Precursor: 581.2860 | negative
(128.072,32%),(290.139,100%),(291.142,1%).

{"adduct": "[2M-H]-", "formula": "C16H21NO4", "fragments": "290.139 C16H20NO4-; 128.072 C6H10NO2-", "smiles": "COc1ccc(CCC(=O)N2CCCCC2C(=O)O)cc1", "name": "(2R)-1-[3-(4-methoxyphenyl)propanoyl]piperidine-2-carboxylic acid", "instrument": "Bruker timsTOF Pro 2", "collision_energy": "20/40/60 eV combined", "ccs": "230.8"}
